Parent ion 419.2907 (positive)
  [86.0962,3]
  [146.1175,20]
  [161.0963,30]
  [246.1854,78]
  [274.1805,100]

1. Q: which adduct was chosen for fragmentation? [M+H]+
2. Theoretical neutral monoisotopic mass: 418.2832
3. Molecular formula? C24H38N2O4
4. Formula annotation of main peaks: 274.1805 C17H24NO2+, 246.1854 C16H24NO+, 161.0963 C11H13O+, 146.1175 C7H16NO2+
5. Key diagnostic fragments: 86.0962 = leucine/isoleucine immonium
6. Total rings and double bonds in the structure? 7
7. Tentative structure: COC(=O)C(CC(C)C)NC(=O)C(CC(C)C)NC(=O)c1ccc(C(C)(C)C)cc1
8. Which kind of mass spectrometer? Orbitrap ID-X
9. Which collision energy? NCE 20%
